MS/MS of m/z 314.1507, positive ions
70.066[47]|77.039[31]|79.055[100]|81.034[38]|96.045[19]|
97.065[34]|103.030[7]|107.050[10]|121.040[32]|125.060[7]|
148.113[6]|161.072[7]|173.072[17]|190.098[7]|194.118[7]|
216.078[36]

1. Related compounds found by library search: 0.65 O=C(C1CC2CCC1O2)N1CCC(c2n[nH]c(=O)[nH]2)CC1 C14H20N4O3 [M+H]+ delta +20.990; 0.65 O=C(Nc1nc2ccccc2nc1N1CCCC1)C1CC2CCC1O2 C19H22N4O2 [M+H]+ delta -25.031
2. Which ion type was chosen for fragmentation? [M+H]+
3. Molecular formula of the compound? C17H19N3O3
4. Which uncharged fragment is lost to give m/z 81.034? C12H15N3O2
5. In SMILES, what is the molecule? N#Cc1ccc(OC2CCN(C(=O)C3CC4CCC3O4)C2)nc1
6. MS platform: Bruker timsTOF Pro 2
7. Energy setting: 40 eV
8. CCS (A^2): 180.2
